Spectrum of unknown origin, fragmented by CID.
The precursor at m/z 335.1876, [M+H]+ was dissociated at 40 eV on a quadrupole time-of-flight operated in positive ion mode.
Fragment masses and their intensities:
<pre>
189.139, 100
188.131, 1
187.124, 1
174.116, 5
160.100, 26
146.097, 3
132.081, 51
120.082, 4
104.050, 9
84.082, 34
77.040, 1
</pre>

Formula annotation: C20H22N4O
Any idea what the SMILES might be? CC(c1nc(-c2ccccc2)no1)N1CCN(c2ccccc2)CC1
